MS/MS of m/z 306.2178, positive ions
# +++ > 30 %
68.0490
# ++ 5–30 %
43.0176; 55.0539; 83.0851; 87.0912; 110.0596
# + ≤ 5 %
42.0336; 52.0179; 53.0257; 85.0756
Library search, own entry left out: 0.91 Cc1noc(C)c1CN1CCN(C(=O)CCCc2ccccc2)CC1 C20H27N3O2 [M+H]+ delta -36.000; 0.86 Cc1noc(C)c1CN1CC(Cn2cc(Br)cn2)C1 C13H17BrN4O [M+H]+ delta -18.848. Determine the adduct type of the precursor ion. [M+H]+. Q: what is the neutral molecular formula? C17H27N3O2. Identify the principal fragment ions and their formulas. 110.0596 C6H8NO+, 87.0912 C4H11N2+, 83.0851 C6H11+, 68.0490 C4H6N+, 43.0176 C2H3O+. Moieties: amide, tertiary amine, piperazine. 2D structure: n1oc(C)c(CN2CCN(C(=O)C3CCCCC3)CC2)c1C. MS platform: Orbitrap ID-X. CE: 60% (normalized).
